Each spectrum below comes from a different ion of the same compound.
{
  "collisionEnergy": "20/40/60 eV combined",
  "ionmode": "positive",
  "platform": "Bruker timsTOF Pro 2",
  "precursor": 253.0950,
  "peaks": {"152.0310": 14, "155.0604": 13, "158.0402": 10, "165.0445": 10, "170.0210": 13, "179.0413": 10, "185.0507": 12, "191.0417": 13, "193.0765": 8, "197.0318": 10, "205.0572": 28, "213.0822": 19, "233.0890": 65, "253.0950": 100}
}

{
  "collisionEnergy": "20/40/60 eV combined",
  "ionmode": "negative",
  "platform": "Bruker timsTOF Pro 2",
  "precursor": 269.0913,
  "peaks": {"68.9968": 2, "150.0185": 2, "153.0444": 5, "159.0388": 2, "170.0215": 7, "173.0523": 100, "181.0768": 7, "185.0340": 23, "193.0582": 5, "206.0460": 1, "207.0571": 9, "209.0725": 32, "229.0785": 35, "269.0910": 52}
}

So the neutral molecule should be 270.0983 from 253.0950 as [M+H-H2O]+, 270.0986 from 269.0913 as [M-H]-.
FORMULA: C13H13F3N2O
FRAGMENTS: from the [M+H-H2O]+ precursor, 233.0890 C13H11F2N2+, 213.0822 C13H10FN2+, 205.0572 C11H7F2N2+, 155.0604 C10H7N2+, 152.0310 C8H4F2N+
SMILES: N#Cc1cc(NC2CCCC2O)ccc1C(F)(F)F
NAME: 5-[(2-hydroxycyclopentyl)amino]-2-(trifluoromethyl)benzonitrile
